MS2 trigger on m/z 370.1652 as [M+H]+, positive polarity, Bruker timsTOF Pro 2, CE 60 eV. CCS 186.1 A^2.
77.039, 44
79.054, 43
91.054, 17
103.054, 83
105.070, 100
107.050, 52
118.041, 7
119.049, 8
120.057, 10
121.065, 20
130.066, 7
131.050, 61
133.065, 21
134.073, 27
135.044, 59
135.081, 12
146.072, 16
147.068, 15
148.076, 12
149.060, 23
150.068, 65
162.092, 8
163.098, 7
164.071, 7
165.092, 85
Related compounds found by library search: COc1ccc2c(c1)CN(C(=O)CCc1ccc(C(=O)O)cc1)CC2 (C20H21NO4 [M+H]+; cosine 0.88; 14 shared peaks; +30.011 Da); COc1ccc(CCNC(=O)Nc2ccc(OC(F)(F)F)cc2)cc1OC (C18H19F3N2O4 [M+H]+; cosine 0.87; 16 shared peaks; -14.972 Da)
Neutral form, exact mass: 369.1576
What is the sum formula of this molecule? C21H23NO5
Assign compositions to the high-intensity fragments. 165.092 C10H13O2+; 150.068 C9H10O2+; 135.044 C8H7O2+; 131.050 C9H7O+; 107.050 C7H7O+; 105.070 C8H9+; 103.054 C8H7+; 77.039 C6H5+
Write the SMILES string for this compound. COc1cc2c(cc1OC)CN(C(=O)CCc1ccc(C(=O)O)cc1)CC2
Which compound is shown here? 4-[3-(6,7-dimethoxy-1,2,3,4-tetrahydroisoquinolin-2-yl)-3-oxopropyl]benzoic acid
